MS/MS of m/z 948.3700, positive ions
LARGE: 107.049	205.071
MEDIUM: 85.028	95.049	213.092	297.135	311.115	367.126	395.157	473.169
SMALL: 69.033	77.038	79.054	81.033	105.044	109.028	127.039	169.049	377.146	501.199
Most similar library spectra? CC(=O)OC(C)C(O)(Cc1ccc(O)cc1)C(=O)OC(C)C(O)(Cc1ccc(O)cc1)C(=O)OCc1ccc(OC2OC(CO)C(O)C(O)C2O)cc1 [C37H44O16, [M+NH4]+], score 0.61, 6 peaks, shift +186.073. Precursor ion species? [M+NH4]+. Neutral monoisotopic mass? 930.3369. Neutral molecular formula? C42H58O23. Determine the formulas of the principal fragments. 205.071 C8H13O6+, 169.049 C8H9O4+, 127.039 C6H7O3+, 109.028 C6H5O2+, 107.049 C7H7O+, 85.028 C4H5O2+, 81.033 C5H5O+, 69.033 C4H5O+. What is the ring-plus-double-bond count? 14. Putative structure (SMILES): OC1C(O)C(CO)OC(Oc2ccc(COC(=O)C(CC(=O)OCc3ccc(OC4OC(CO)C(O)C(O)C4O)cc3)(CC(C)C)OC3OC(COC(C)=O)C(O)C(O)C3O)cc2)C1O. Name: Gymnoside III. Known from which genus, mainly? Gymnadenia. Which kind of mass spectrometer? Orbitrap ID-X. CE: stepped or merged NCE 15/20/60.
